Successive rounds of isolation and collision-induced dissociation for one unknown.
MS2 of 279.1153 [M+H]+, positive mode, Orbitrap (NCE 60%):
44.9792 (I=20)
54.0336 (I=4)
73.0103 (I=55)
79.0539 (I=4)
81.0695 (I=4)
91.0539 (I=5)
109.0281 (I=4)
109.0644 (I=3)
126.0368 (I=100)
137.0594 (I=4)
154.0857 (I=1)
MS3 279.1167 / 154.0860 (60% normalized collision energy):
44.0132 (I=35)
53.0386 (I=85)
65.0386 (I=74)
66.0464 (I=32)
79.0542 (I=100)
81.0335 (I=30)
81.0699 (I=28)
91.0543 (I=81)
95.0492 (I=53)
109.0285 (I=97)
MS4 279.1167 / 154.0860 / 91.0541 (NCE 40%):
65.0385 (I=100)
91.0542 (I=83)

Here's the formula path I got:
C14H19N2O2S+, minus C6H7NS gives C8H12NO2+, minus CH5NO2 gives C7H7+
Formula	C14H18N2O2S
Smiles	c1(C)csc(C(C)NC(=O)c2occc2C(C)C)n1
